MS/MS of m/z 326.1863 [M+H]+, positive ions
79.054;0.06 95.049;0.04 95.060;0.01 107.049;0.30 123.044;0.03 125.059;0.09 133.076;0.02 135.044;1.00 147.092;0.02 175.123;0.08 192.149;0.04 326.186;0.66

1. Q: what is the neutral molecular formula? C19H23N3O2
2. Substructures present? amide; phenol; benzene ring; piperidine; imidazole
3. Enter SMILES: Cc1ccc(O)cc1C(=O)N1CCCC2c3ncn(C)c3CCC21
4. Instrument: Orbitrap ID-X
5. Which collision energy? merged NCE 20/45/60
